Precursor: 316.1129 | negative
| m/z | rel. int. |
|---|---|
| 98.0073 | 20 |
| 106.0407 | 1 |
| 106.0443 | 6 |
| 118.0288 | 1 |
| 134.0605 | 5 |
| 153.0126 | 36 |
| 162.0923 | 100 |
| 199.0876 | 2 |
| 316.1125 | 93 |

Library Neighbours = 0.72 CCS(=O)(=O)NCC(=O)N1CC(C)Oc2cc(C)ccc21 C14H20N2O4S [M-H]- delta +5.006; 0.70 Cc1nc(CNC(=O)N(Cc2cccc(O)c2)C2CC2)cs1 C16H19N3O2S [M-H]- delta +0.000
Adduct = [M-H]-
Neutral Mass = 317.1198
Candidate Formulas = C16H19N3O2S (+1.2 ppm), C11H14F3N7O (-3.2 ppm), C14H24NO3PS (-4.0 ppm), C10H22Cl2FN5O (+5.1 ppm), C9H16FN9OS (+6.1 ppm); 47 CHNOPSFCl formulas within 10 ppm
Formula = C16H19N3O2S
Fragments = 162.0923 C10H12NO-, 153.0126 C6H5N2OS-, 134.0605 C8H8NO-, 98.0073 C4H4NS-
Groups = phenol; urea; benzene ring; thiazole
Smiles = Cc1csc(CNC(=O)N(Cc2cccc(O)c2)C2CC2)n1
Instrument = Bruker timsTOF Pro 2
Collision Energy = 20 eV
Ccs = 178.2
